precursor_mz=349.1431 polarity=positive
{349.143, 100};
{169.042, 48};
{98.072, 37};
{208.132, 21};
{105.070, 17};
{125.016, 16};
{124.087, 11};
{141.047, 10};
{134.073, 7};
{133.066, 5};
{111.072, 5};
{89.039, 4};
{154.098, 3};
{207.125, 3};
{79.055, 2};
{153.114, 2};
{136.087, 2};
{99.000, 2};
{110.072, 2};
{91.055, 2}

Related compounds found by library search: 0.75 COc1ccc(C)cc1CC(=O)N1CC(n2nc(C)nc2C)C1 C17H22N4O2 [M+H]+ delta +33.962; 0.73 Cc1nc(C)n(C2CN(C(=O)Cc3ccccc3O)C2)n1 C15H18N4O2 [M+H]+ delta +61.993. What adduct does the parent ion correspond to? [M+H]+. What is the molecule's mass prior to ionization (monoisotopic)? 348.1353. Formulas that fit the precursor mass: C17H21ClN4O2 (+1.5 ppm), C12H26F2N2O3S2 (+1.5 ppm), C16H25ClO6 (+5.3 ppm); 82 CHNOPSFCl formulas within 10 ppm. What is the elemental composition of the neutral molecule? C17H21ClN4O2. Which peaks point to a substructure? 125.016 = chlorobenzyl. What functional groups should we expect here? amide; benzene ring; aryl chloride. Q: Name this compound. 2-(2-chloro-5-methylphenoxy)-1-[3-(3,5-dimethyl-1H-1,2,4-triazol-1-yl)azetidin-1-yl]propan-1-one. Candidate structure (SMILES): Cc1ccc(Cl)c(OC(C)C(=O)N2CC(n3nc(C)nc3C)C2)c1. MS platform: Bruker timsTOF Pro 2. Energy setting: stepped 20/40/60 eV. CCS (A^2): 182.8.
